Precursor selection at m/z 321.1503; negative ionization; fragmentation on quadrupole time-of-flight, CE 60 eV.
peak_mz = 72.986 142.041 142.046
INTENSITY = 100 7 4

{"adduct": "[M-H]-", "formula": "C14H22N6OS", "smiles": "Cc1nn(C(C)C)c(C)c1NC(=O)Nc1nnc(C(C)C)s1"}
